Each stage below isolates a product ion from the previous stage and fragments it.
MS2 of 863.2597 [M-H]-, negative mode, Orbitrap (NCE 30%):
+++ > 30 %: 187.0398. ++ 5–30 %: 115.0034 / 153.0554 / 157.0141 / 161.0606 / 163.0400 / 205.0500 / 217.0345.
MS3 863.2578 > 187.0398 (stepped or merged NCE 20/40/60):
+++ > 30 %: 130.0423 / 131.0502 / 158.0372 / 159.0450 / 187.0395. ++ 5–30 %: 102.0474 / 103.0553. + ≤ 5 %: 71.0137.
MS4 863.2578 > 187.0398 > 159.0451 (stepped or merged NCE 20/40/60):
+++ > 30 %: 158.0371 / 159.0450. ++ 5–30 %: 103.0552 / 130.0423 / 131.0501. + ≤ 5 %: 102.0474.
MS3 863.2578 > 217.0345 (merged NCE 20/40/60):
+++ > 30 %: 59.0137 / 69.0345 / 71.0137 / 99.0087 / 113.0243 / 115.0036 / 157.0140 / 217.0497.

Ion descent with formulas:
C40H47O21- -(C29H40O18)-> C11H7O3- -(CO)-> C10H7O2-
FORMULA	C40H48O21
CLASS	Organic acids and derivatives > Carboxylic acids and derivatives > Pentacarboxylic acids and derivatives
SMILES	CC(C)CC1(C(=O)OCc2ccc(OC3OC(CO)C(O)C(O)C3O)cc2)CC(=O)OC(C(=O)O)CC(=O)OCC2OC(O1)C(OC(=O)C=Cc1ccc(O)cc1)C(O)C2O
